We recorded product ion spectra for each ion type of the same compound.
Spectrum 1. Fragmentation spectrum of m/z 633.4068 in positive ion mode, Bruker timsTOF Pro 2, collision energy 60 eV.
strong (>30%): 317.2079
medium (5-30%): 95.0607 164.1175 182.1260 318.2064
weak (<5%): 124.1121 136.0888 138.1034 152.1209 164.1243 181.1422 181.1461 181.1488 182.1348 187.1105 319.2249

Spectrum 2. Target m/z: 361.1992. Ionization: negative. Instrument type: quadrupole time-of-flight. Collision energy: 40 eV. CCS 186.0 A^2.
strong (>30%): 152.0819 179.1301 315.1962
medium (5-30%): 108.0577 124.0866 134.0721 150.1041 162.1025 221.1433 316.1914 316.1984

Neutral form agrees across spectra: 316.1998 from 633.4068 as [2M+H]+, 316.2010 from 361.1992 as [M+HCOO]-.
{"formula": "C16H24N6O", "fragments": "from the [2M+H]+ precursor, 317.2079 C16H25N6O+, 164.1175 C9H14N3+, 138.1034 C7H12N3+, 136.0888 C7H10N3+, 95.0607 C5H7N2+", "smiles": "c1c(CCC(=O)NC2CCc3nnc(C(C)C)n3C2)cnn1C"}
